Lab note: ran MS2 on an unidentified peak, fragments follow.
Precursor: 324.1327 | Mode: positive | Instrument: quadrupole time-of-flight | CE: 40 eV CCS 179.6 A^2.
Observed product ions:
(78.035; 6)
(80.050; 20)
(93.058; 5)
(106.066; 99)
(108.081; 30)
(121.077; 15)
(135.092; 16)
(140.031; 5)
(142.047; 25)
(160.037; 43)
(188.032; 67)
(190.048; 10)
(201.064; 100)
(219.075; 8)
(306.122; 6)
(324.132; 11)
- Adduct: [M+H]+
- Which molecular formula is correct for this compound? C16H16F3N3O
- Best-matching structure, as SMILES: Cc1nc(C(F)(F)F)ccc1C(=O)N(C)C(C)c1cccnc1
